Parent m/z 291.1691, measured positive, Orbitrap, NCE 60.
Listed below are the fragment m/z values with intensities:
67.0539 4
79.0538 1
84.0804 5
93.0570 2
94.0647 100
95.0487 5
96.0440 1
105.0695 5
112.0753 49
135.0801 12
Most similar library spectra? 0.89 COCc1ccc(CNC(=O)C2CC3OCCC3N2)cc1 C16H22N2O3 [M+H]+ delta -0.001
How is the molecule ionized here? [M+H]+
Formula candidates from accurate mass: C11H22F4N2O2 (+0.3 ppm), C14H24F2N2S (-3.5 ppm), C16H22N2O3 (-4.2 ppm); 8 CHNOPSFCl formulas within 5 ppm
State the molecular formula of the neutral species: C16H22N2O3
Which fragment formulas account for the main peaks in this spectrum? 135.0801 C9H11O+; 112.0753 C6H10NO+; 105.0695 C8H9+; 94.0647 C6H8N+; 84.0804 C5H10N+
Number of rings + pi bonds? 7
Does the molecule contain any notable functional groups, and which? amide; methoxy; secondary amine; benzene ring; pyrrolidine
Output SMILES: COc1cccc(CCNC(=O)C2CC3OCCC3N2)c1
